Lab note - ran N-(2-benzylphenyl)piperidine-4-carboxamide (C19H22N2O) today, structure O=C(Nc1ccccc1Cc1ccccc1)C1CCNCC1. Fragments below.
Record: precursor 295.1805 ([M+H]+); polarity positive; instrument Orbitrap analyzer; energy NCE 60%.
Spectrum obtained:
- > 30 %: 112.075 [C6H10NO+]; 94.065 [C6H8N+]; 84.080 [C5H10N+]; 56.049 [C3H6N+]
- 5–30 %: 68.049 [C4H6N+]; 67.054 [C5H7+]; 55.054 [C4H7+]; 42.034 [C2H4N+]
- ≤ 5 %: 106.065 [C7H8N+]; 95.049 [C6H7O+]; 91.054 [C7H7+]; 69.033 [C4H5O+]
